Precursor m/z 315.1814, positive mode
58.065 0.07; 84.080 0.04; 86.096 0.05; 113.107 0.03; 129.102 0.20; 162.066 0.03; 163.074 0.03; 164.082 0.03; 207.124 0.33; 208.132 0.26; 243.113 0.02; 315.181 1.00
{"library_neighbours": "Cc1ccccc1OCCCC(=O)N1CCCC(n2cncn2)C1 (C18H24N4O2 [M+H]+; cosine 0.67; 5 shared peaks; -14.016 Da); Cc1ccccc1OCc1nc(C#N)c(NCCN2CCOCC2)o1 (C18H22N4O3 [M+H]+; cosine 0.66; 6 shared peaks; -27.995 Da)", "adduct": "[M+H]+", "candidate_formulas": "C17H22N4O2 (-0.5 ppm), C12H23ClN8 (+2.2 ppm), C14H28F2O3S (+4.5 ppm); 16 CHNOPSFCl formulas within 5 ppm", "formula": "C17H22N4O2", "fragments": "208.132 C10H16N4O+, 207.124 C10H15N4O+, 58.065 C3H8N+", "smiles": "Cc1ccc(OCc2nc(C#N)c(NCCCN(C)C)o2)cc1", "instrument": "Orbitrap ID-X", "collision_energy": "NCE 20"}
